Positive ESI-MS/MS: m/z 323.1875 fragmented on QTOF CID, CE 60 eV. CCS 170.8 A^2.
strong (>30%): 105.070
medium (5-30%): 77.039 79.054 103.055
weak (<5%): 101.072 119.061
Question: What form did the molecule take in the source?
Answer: [M+H]+
Question: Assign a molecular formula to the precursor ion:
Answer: C19H23N4O+
Question: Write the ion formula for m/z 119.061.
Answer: C7H7N2+
Question: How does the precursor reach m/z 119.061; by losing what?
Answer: C12H16N2O
Question: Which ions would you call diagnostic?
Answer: 77.039 = phenyl
Question: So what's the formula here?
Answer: C19H22N4O
Question: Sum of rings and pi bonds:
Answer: 11
Question: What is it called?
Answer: 3-[3-(1H-1,3-benzodiazol-1-yl)propyl]-1-[(2-methylphenyl)methyl]urea
Question: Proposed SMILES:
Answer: Cc1ccccc1CNC(=O)NCCCn1cnc2ccccc21
